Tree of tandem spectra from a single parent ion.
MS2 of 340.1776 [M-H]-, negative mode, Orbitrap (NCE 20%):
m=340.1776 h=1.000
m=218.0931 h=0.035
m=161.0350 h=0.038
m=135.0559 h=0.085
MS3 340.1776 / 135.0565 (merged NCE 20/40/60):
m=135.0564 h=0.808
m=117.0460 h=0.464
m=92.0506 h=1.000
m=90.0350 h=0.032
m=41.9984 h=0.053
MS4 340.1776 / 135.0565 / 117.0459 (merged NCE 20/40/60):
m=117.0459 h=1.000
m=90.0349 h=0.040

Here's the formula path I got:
C18H22N5O2-, minus C11H15N3O gives C7H7N2O-, minus H2O gives C7H5N2-
Question: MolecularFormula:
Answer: C18H23N5O2
Question: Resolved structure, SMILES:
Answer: CCn1cnc2c1CCN(C(C)C(=O)Nc1ccc(C(N)=O)cc1)C2
